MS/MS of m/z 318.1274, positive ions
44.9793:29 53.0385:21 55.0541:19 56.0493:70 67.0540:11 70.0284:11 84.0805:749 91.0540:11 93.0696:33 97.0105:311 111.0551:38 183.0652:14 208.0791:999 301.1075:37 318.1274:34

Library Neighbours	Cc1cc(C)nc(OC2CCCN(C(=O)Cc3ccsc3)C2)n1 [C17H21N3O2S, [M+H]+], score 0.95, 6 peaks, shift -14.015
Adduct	[M+H]+
Formula	C16H19N3O2S
Smiles	Cc1nccc(OC2CCCN(C(=O)Cc3ccsc3)C2)n1
Instrument	Orbitrap ID-X, MSn scans merged into one pseudo-MS2
Collision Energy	stepped or merged NCE 15/20/40/60
